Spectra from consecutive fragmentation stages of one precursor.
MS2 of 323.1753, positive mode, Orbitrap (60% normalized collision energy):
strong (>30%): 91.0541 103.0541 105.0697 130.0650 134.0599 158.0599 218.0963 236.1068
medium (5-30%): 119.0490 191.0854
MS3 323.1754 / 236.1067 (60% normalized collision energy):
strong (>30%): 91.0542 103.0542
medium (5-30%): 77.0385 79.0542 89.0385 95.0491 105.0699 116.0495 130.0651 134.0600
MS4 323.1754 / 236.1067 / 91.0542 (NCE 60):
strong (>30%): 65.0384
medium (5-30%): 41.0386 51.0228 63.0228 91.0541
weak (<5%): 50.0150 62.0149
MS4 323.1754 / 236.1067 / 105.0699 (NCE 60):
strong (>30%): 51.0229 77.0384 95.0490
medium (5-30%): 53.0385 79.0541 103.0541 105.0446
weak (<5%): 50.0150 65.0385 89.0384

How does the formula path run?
C20H23N2O2+, minus C4H9NO gives C16H14NO+, minus C9H7NO gives C7H7+
C20H23N2O2+, minus C4H9NO gives C16H14NO+, minus C8H5NO gives C8H9+
1. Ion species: [M+H]+
2. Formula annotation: C20H22N2O2
3. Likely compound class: Carboxylic acids and derivatives / Amino acids, peptides, and analogues
4. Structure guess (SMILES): CC(C)NC(=O)C(Cc1ccccc1)N1Cc2ccccc2C1=O
